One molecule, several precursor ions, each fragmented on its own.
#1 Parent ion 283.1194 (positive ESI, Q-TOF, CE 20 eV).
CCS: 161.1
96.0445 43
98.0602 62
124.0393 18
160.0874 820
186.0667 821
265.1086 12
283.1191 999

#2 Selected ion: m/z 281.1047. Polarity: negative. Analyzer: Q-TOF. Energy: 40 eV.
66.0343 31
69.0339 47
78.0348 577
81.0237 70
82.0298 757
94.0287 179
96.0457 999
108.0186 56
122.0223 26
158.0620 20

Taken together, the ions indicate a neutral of 282.1121 from 283.1194 as [M+H]+, 282.1120 from 281.1047 as [M-H]-.
FORMULA	C15H14N4O2
FRAGMENTS	from the [M+H]+ precursor, 186.0667 C10H8N3O+, 160.0874 C9H10N3+, 98.0602 C5H8NO+, 96.0445 C5H6NO+
SMILES	Cc1cc(CC(=O)Nc2ccnn2-c2ccccc2)no1
